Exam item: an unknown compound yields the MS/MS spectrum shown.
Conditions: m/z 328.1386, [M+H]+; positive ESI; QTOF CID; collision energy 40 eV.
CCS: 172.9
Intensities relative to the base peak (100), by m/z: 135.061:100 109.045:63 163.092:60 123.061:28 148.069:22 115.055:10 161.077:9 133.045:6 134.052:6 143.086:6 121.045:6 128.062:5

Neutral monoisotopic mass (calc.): 327.1304
Diagnostic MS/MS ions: 109.045 = fluorobenzyl
Which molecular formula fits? C16H22FNO3S
Hydrogen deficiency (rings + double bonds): 6
Putative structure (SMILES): CCCS(=O)(=O)CC(=O)N1CC(C)CC1c1ccccc1F
